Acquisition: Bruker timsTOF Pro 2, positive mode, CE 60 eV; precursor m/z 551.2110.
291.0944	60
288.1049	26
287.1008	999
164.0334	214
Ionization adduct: [2M+Na]+. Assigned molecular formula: C13H16N2O4. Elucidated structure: Cc1cc(CC(=O)N2C3CCC2C(C(=O)O)C3)no1. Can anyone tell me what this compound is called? 7-[2-(5-methyl-1,2-oxazol-3-yl)acetyl]-7-azabicyclo[2.2.1]heptane-2-carboxylic acid.
